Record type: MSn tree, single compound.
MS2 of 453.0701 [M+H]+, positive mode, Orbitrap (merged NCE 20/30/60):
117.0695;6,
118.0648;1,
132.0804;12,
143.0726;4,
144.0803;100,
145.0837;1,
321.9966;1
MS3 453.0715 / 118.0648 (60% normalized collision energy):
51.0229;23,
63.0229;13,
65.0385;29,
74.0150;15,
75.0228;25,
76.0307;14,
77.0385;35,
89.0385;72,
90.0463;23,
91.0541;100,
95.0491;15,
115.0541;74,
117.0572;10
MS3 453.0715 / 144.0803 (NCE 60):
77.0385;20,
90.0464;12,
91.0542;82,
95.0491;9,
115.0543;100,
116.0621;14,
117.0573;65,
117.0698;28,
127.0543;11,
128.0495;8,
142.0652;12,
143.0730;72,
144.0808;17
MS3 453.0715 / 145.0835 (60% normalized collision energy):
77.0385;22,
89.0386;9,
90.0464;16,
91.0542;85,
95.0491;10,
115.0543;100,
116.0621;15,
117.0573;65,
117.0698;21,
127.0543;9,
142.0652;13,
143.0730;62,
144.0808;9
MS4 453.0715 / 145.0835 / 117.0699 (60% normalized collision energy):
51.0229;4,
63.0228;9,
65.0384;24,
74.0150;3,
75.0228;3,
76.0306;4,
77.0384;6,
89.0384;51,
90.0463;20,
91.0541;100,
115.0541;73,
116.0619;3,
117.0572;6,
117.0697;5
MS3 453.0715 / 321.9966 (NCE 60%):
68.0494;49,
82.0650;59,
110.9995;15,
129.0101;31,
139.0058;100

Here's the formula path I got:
C20H22ClN2O4S2+, minus C12H14ClNO4S2 gives C8H8N+
C20H22ClN2O4S2+, minus C10H12ClNO4S2 gives C10H10N+
C20H22ClN2O4S2+, minus C9H9N gives C11H13ClNO4S2+
Formula: C20H21ClN2O4S2
Smiles: O=S1(=O)CC(NCCc2c[nH]c3ccccc23)C(S(=O)(=O)c2ccc(Cl)cc2)C1
